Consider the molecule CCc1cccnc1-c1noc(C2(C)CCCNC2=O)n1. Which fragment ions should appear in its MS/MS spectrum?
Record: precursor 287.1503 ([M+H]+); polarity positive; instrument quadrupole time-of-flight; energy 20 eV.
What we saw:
69.0699: 2,
84.0810: 10,
112.0764: 13,
114.0923: 4,
148.0877: 60,
149.0718: 4,
174.0668: 100,
287.1505: 41
CCS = 170.8
